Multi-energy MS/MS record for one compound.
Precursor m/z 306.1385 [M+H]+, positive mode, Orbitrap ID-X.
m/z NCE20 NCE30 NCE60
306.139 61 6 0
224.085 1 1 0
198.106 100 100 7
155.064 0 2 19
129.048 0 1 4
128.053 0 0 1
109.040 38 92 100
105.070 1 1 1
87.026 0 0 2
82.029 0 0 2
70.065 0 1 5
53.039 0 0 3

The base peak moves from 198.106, C9H16N3S+, at the lowest energy to 109.040, C5H5N2O+, at the highest.
FORMULA: C14H19N5OS
SMILES: Cc1nc(N2CCN(C(=O)c3cn[nH]c3C)CC2)sc1C
